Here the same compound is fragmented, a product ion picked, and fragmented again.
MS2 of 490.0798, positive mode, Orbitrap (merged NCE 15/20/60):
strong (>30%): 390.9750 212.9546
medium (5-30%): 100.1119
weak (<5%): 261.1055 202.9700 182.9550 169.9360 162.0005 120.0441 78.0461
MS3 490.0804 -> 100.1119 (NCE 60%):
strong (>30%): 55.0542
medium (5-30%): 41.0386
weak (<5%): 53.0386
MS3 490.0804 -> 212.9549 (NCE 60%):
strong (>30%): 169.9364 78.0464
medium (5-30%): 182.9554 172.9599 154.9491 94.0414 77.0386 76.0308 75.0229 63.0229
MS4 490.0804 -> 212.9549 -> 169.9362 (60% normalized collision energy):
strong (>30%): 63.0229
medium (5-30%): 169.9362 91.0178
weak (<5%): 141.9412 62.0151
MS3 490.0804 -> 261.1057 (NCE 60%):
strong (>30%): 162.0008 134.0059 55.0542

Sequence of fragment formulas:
C22H25BrN3O3S+ -(C16H11BrN2O3S)-> C6H14N+
C22H25BrN3O3S+ -(C14H19N3OS)-> C8H6BrO2+ -(C2H3O)-> C6H3BrO+
C22H25BrN3O3S+ -(C8H8BrNO2)-> C14H17N2OS+
1. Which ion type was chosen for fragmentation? [M+H]+
2. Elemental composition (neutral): C22H24BrN3O3S
3. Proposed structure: COc1ccc(C(=O)NC(=S)Nc2ccccc2C(=O)NC2CCCCC2)cc1Br
